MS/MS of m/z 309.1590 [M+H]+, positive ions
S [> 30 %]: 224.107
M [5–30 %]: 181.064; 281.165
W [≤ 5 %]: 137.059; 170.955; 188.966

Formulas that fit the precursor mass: C19H20N2O2 (-2.4 ppm), C12H17FN8O (+2.6 ppm), C12H25FN4S2 (+4.1 ppm); 13 CHNOPSFCl formulas within 5 ppm. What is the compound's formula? C19H20N2O2. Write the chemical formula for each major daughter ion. 281.165 C18H21N2O+, 224.107 C15H14NO+, 181.064 C13H9O+. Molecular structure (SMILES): CCC1C(=O)NCCN1C(=O)c1ccc(-c2ccccc2)cc1. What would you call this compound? 4-(biphenyl-4-ylcarbonyl)-3-ethylpiperazin-2-one. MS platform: Orbitrap ID-X. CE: NCE 30%.
